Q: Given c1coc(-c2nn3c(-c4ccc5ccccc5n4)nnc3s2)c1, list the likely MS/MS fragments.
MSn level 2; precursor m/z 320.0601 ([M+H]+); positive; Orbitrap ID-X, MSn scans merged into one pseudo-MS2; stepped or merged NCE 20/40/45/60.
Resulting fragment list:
mz | RA | assignment
51.0229 | 0.07 | C4H3+
75.0228 | 0.11 | 
77.0385 | 0.11 | C6H5+
95.0490 | 0.06 | 
103.0541 | 0.04 | 
107.0237 | 0.05 | 
128.0493 | 0.38 | C9H6N+
129.0446 | 0.10 | 
146.0599 | 0.14 | 
155.0602 | 1.00 | 
192.0682 | 0.03 | 
320.0598 | 0.68 | C16H10N5OS+
